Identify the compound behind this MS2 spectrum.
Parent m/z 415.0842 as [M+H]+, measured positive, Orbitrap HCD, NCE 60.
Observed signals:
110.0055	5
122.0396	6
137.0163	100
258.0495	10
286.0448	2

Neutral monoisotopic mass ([M+H]+): 415.0842 - 1.0073 = 414.0769 Da
Formula: C20H13F3N4OS, +1.7 ppm, RDBE 15 (one of 140 candidates at 5 ppm).
Can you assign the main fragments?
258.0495 C13H9FN3S+, loss of C7H5F2NO
122.0396 C7H5FN+, loss of C13H9F2N3OS
Fragments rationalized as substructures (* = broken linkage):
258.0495 *CSc1nccn2nc(-c3ccc(F)cc3)cc12
The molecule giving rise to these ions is O=C(CSc1nccn2nc(-c3ccc(F)cc3)cc12)Nc1ccc(F)cc1F (C20H13F3N4OS).
